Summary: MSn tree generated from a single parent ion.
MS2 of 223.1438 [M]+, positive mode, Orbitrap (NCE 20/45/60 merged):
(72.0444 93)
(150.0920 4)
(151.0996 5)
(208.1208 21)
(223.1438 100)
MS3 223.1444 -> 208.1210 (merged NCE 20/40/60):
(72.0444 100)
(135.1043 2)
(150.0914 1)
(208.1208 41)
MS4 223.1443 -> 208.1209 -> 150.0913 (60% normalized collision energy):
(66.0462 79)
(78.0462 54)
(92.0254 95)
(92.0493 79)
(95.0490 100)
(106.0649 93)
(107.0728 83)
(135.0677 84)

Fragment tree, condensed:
C12H19N2O2+ -(CH3)-> C11H16N2O2+ -(C2H4NO)-> C9H12NO+
Which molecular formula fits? C12H19N2O2+. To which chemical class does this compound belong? Phenoxy compounds. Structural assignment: CN(C)C(=O)Oc1cccc([N+](C)(C)C)c1. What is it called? Neostigmine.
